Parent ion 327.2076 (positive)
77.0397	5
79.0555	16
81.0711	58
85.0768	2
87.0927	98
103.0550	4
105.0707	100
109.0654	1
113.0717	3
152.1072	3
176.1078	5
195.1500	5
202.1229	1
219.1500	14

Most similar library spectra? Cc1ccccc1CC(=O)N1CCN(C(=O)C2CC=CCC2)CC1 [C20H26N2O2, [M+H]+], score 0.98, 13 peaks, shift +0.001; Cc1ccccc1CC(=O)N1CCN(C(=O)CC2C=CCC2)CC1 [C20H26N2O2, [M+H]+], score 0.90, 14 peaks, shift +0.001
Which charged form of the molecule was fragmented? [M+H]+
Which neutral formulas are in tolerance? C15H29F3N2S (-0.1 ppm), C20H26N2O2 (+2.7 ppm), C15H32FO4P (-5.8 ppm), C16H32ClFO3 (-6.4 ppm); 27 CHNOPSFCl formulas within 10 ppm
Which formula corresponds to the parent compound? C20H26N2O2
Structural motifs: amide; benzene ring; piperazine
Structure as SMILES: Cc1ccc(CC(=O)N2CCN(C(=O)C3CC=CCC3)CC2)cc1
Instrument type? Bruker timsTOF Pro 2
Collision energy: 40 eV
Collision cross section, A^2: 182.1
